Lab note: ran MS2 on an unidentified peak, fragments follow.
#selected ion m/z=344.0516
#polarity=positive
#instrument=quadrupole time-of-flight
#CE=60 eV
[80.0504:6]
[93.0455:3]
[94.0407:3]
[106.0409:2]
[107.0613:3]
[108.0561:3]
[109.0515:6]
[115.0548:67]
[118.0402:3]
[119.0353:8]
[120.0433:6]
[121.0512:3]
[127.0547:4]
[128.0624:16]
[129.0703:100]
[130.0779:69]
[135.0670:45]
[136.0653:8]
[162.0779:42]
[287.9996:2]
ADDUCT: [M+H]+
PRECURSOR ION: C15H15BrN5+
FRAGMENTS: 162.0779 C7H8N5+, 130.0779 C10H10+, 129.0703 C10H9+, 128.0624 C10H8+, 127.0547 C10H7+, 120.0433 C5H4N4+, 119.0353 C5H3N4+, 115.0548 C9H7+
FORMULA: C15H14BrN5
RDBE: 11
GROUPS: aniline nitrogen; benzene ring; pyrazole; pyrimidine; aryl bromide
NAME: 7-bromo-3-methyl-2-{1H-pyrazolo[3,4-d]pyrimidin-4-yl}-1,2,3,4-tetrahydroisoquinoline
SMILES: CC1Cc2ccc(Br)cc2CN1c1ncnc2[nH]ncc12
